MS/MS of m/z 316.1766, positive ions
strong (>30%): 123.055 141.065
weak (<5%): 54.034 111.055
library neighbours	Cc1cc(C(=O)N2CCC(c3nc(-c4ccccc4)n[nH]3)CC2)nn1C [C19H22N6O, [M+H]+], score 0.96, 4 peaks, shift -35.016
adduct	[M+H]+
formula	C16H21N5O2
fragments	123.055 C6H7N2O+
name	3-{[1-(1,3-dimethyl-1H-pyrazole-5-carbonyl)pyrrolidin-3-yl]methoxy}-6-methylpyridazine
smiles	Cc1ccc(OCC2CCN(C(=O)c3cc(C)nn3C)C2)nn1
instrument	Orbitrap ID-X
collision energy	NCE 60%
